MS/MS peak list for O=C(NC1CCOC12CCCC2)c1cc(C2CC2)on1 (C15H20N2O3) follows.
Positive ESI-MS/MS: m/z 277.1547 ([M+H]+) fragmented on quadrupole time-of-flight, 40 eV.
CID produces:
s, >30% at m/z 79.055, 136.040.
m, 5-30% at m/z 77.039, 81.071, 91.055, 95.086, 107.086, 153.066.
